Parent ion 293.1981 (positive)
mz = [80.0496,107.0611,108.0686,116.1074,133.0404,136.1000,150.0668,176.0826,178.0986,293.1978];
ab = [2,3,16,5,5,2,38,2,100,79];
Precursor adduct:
[M+H]+
Molecular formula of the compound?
C15H24N4O2
Rings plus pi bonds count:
6
Structure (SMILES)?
CCNc1cc(CNC(=O)N2CCC(CO)CC2)ccn1
MS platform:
Bruker timsTOF Pro 2
Collision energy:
20/40/60 eV combined
Collision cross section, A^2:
169.9
